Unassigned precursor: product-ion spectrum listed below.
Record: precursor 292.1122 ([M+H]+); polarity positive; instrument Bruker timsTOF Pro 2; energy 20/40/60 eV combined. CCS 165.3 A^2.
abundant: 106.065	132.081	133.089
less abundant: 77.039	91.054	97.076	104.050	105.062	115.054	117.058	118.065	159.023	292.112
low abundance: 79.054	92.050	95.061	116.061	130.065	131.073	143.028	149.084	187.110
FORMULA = C14H17N3O2S
SMILES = C=CCN(c1ccccc1)S(=O)(=O)c1cn(C)c(C)n1
